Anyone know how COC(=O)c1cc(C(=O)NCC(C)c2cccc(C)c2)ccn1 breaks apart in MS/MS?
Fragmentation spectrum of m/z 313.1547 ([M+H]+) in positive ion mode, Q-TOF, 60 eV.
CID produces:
119.086 [100.0] = C9H11+
181.089 [59.4]
180.081 [52.8]
194.097 [29.7]
91.054 [27.3] = C7H7+
128.062 [24.8]
167.073 [24.1]
115.055 [22.9] = C9H7+
195.103 [22.7]
117.070 [20.1] = C9H9+
143.086 [20.0]
78.034 [19.4] = C5H4N+
